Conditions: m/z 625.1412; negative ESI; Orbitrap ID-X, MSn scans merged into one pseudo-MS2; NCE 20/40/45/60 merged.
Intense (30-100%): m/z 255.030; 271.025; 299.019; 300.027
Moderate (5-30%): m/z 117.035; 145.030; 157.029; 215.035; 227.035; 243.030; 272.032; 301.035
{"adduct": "[M-H]-", "formula": "C27H30O17", "fragments": "301.035 C15H9O7-, 300.027 C15H8O7-, 299.019 C15H7O7-, 272.032 C14H8O6-, 271.025 C14H7O6-, 255.030 C14H7O5-", "np_class": "Shikimates and Phenylpropanoids / Flavonoids / Flavonols", "groups": "phenol, alcohol, glycoside, benzene ring", "name": "Linocinamarin", "smiles": "O=c1c(OC2OC(CO)C(O)C(O)C2O)c(-c2ccc(O)cc2)oc2c(OC3OC(CO)C(O)C(O)C3O)c(O)cc(O)c12", "reported_from": "Rhodiola rosea"}
